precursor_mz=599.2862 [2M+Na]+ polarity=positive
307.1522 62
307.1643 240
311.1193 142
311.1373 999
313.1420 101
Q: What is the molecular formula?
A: C16H20N2O3
Q: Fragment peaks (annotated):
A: 311.1373 C16H20N2NaO3+
Q: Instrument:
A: Bruker timsTOF Pro 2
Q: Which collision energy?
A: 60 eV
Q: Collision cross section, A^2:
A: 242.8
